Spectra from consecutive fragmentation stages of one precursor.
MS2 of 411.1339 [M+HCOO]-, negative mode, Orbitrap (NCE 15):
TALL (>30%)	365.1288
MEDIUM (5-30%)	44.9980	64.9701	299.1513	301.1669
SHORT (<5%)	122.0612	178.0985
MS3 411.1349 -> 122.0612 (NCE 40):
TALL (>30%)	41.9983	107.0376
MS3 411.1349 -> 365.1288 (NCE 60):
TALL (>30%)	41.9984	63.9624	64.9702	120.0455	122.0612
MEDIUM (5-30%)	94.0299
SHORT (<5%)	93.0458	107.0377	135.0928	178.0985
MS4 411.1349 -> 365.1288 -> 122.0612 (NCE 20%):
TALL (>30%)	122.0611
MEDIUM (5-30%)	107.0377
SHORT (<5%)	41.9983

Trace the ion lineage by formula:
C17H23N4O6S- -(C10H15N3O5S)-> C7H8NO-
C17H23N4O6S- -(CH2O2)-> C16H21N4O4S- -(C9H13N3O3S)-> C7H8NO-
Question: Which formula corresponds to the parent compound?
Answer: C16H22N4O4S
Question: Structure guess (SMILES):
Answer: CC(C)Nc1ccc(C(=O)N2CC3(C2)C(C(N)=O)CCS3(=O)=O)cn1
